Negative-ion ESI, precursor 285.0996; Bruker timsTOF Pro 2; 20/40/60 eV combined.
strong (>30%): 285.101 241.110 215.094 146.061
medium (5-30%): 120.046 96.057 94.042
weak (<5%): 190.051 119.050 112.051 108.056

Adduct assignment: [M-H]-. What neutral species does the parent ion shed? CO2 (carbon dioxide) to 241.110. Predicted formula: C14H14N4O3. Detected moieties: carboxylic acid, amide, benzene ring. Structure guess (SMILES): c1cc(C(=O)O)cc(C(=O)N2CCn3c(C)nnc3C2)c1.
